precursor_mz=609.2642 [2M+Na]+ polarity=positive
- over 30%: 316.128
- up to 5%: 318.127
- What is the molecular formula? C14H19N3O4
- Which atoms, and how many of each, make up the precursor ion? C28H38N6NaO8+
- What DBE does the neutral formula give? 7
- MS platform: Bruker timsTOF Pro 2
- Energy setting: 20 eV
- CCS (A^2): 255.8
